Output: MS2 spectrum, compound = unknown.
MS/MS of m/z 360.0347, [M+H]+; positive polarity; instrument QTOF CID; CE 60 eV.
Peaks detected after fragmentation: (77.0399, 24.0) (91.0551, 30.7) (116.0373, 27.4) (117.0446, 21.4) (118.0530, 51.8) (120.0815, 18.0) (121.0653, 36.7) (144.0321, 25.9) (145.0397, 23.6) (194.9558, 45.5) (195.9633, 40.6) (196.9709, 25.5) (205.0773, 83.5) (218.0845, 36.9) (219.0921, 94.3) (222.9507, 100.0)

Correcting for [M+H]+, the parent compound comes out at 360.0347 - 1.0073 = 359.0274 Da.
Allowing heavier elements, C16H14BrN3O2 fits at +1.4 ppm (RDBE 11).
Interpreting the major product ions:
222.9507 C8H4BrN2O+, loss of C8H11NO
195.9633 C7H5BrN2+, loss of C9H10NO2
194.9558 C7H4BrN2+, loss of C9H11NO2
121.0653 C8H9O+, loss of C8H6BrN3O
118.0530 C7H6N2+, loss of C9H9BrNO2
116.0373 C7H4N2+, loss of C9H11BrNO2
91.0551 C7H7+, loss of C9H8BrN3O2; benzyl/tropylium
Each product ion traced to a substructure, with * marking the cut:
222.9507 *C(=O)c1c[nH]c2ncc(Br)cc12
195.9633 *c1c[nH]c2ncc(Br)cc12
194.9558 *c1c[nH]c2ncc(Br)cc12
121.0653 *Cc1cccc(CO)c1
Compound: 5-bromo-N-{[3-(hydroxymethyl)phenyl]methyl}-1H-pyrrolo[2,3-b]pyridine-3-carboxamide. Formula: C16H14BrN3O2. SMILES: O=C(NCc1cccc(CO)c1)c1c[nH]c2ncc(Br)cc12.
